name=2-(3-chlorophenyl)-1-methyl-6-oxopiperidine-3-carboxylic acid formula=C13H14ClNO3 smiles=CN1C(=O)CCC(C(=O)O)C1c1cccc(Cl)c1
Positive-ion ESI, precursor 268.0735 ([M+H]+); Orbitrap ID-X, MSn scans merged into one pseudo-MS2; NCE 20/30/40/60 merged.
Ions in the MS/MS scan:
m/z 113.039 : 12 = C9H5+, 114.046 : 30 = C9H6+, 128.062 : 50 = C10H8+, 149.015 : 100 = C9H6Cl+, 177.010 : 28 = C10H6ClO+, 191.026 : 18 = C11H8ClO+, 219.021 : 19 = C12H8ClO2+, 268.073 : 14 = C13H15ClNO3+.
